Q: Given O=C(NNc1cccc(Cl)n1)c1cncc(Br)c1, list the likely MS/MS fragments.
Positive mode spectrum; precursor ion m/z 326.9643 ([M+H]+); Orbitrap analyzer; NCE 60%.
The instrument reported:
strong (>30%): 173.955 155.944 183.939
medium (5-30%): 182.955 92.036 76.018 127.005
weak (<5%): 120.031 82.028 156.952 157.959 128.013 90.010 137.034 99.994
